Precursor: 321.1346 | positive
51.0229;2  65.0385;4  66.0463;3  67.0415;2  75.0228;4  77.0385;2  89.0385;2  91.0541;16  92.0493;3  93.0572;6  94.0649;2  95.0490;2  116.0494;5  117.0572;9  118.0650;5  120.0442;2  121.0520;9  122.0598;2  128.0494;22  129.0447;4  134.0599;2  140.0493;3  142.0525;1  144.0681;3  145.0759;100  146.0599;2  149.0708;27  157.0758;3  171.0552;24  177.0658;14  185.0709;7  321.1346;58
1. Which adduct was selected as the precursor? [M+H]+
2. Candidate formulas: C18H16N4O2 (0.0 ppm), C12H21ClF4N2O (-1.7 ppm), C13H19F3N4S (-2.9 ppm); 27 CHNOPSFCl formulas within 5 ppm
3. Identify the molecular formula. C18H16N4O2
4. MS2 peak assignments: 177.0658 C9H9N2O2+, 171.0552 C10H7N2O+, 149.0708 C8H9N2O+, 145.0759 C9H9N2+, 128.0494 C9H6N+
5. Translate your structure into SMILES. O=C(Cn1nc(C2CC2)ccc1=O)Nc1cccc2ncccc12
6. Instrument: Orbitrap ID-X, MSn scans merged into one pseudo-MS2
7. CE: NCE 20/30/40/45/60 merged
